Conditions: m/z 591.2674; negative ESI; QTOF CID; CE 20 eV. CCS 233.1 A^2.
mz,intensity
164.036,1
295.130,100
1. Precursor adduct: [2M-H]-
2. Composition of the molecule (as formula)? C14H20N2O5
3. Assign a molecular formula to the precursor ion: C28H39N4O10-
4. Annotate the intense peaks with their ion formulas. 295.130 C14H19N2O5-
5. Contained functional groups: carboxylic acid; amide; furan
6. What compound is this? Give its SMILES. CCCC(CNC(=O)C(C)NC(=O)c1ccco1)C(=O)O
7. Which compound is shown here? 2-({2-[(furan-2-yl)formamido]propanamido}methyl)pentanoic acid
